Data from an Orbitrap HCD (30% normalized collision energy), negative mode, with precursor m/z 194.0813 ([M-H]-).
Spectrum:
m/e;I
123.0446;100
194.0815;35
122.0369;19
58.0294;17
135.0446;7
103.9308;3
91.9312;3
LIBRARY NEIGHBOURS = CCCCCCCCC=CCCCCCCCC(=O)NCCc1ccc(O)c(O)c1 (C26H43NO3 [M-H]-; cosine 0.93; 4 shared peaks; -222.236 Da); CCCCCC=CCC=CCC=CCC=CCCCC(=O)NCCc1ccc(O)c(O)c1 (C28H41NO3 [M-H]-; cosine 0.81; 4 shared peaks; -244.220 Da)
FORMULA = C10H13NO3
PRECURSOR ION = C10H12NO3-
FRAGMENTS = 135.0446 C8H7O2-, 123.0446 C7H7O2-, 122.0369 C7H6O2-, 58.0294 C2H4NO-
CLASS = Phenols / Benzenediols
NP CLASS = Alkaloids; Tyrosine alkaloids; Phenylethylamines
SMILES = c1(O)ccc(CCNC(C)=O)cc1O
NAME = N-Acetyldopamine
